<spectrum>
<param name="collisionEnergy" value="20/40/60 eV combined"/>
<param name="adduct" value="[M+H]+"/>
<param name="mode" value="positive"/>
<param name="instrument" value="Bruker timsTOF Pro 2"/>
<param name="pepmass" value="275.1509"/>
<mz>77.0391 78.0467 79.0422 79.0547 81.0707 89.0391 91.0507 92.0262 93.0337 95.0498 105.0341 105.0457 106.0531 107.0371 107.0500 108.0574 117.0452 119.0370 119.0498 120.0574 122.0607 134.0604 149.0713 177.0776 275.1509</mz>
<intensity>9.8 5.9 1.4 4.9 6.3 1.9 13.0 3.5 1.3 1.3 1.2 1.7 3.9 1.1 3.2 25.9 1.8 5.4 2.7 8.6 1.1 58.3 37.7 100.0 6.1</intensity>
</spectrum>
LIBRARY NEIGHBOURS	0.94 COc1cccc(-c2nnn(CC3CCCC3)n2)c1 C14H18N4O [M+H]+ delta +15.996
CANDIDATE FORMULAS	C14H18N4O2 (+2.4 ppm), C12H23N2O3P (-3.7 ppm), C14H26OS2 (+4.1 ppm), C8H20F2N4O4 (-6.0 ppm), C11H22N4O2S (-9.9 ppm); 13 CHNOPSFCl formulas within 10 ppm
FORMULA	C14H18N4O2
GROUPS	alcohol, methoxy, benzene ring
SMILES	COc1cccc(-c2nnn(C3CCCCC3O)n2)c1
